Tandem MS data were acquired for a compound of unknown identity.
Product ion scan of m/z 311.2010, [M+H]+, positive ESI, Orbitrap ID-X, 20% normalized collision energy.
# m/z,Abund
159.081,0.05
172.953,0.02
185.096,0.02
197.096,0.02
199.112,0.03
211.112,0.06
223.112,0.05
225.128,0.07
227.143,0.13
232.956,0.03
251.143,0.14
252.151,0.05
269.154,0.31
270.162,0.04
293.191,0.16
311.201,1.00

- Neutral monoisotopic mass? 310.1933
- Annotated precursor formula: C21H27O2+
- Assigned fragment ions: 293.191 C21H25O+, 269.154 C18H21O2+, 251.143 C18H19O+
- Deduce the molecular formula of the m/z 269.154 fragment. C18H21O2+
- What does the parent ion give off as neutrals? H2O (water) to 293.191
- Anyone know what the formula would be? C21H26O2
- Sum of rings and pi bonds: 9
- What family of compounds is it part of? Estrane steroids
- Groups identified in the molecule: ketone; alcohol; steroid-type tetracycle
- Top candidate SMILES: C=CCC1(O)CCC2C3CCC4=CC(=O)CCC4=C3C=CC21C
- Common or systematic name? Altrenogest
